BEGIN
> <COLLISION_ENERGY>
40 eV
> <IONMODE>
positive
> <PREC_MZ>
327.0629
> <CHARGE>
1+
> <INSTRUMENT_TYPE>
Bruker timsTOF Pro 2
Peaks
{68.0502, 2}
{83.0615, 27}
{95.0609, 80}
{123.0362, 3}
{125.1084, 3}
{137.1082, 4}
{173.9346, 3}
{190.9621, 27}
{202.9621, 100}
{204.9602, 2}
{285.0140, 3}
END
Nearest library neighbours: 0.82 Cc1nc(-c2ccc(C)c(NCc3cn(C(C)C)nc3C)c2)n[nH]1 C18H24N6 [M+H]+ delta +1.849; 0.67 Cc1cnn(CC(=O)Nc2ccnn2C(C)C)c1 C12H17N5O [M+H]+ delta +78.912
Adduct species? [M+H]+
Chemical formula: C13H16BrFN4
Which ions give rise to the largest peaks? 285.0140 C10H11BrFN4+; 202.9621 C6H5BrFN2+; 190.9621 C5H5BrFN2+; 137.1082 C8H13N2+; 123.0362 C6H4FN2+; 95.0609 C5H7N2+; 83.0615 C4H7N2+
Propose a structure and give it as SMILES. Cc1nn(C(C)C)cc1CNc1ncc(F)cc1Br
